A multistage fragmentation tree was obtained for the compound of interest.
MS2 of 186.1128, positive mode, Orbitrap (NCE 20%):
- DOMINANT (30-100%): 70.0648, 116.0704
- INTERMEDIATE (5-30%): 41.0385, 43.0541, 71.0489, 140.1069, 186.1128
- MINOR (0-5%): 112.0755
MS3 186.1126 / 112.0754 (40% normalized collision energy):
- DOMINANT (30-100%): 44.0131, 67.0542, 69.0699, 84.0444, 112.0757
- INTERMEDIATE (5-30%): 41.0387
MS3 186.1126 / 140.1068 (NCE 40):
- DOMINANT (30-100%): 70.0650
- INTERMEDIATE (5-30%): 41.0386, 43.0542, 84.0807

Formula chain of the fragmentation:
C9H16NO3+, minus C3H6O2 gives C6H10NO+
C9H16NO3+, minus CH2O2 gives C8H14NO+
adduct: [M+H]+
formula: C9H15NO3
smiles: CC(C)C(=O)N1CCCC1C(=O)O
